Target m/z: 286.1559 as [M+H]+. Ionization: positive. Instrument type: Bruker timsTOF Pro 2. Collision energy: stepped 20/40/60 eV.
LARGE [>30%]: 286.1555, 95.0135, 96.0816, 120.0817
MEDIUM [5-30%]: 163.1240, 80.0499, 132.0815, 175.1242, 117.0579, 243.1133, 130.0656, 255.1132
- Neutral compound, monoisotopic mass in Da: 285.1477
- What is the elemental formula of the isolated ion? C16H20N3O2+
- Identify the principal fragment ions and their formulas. 175.1242 C11H15N2+, 163.1240 C10H15N2+, 132.0815 C9H10N+, 120.0817 C8H10N+, 117.0579 C8H7N+, 96.0816 C6H10N+, 95.0135 C5H3O2+, 80.0499 C5H6N+
- Which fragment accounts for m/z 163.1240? C10H15N2+
- The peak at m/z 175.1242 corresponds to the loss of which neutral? C5H5NO2
- Which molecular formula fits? C16H19N3O2
- Count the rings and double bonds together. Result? 9
- Functional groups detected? amide; tertiary amine; pyridine; pyrrolidine; furan
- Connectivity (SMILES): CN1CCC(CNC(=O)c2ccoc2)C1c1cccnc1
- Name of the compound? N-{[(2R,3S)-1-methyl-2-(pyridin-3-yl)pyrrolidin-3-yl]methyl}furan-3-carboxamide
